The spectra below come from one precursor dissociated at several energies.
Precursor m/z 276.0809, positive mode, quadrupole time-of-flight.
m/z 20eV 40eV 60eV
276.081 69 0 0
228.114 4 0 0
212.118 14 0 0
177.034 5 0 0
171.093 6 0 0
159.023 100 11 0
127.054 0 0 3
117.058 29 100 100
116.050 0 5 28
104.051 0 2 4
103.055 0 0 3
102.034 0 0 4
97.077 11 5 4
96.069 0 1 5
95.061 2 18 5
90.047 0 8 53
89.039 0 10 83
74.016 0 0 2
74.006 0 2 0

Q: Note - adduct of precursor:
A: [M+H]+
Q: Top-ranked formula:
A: C13H13N3O2S
Q: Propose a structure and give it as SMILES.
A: C#Cc1cccc(NS(=O)(=O)c2cn(C)c(C)n2)c1
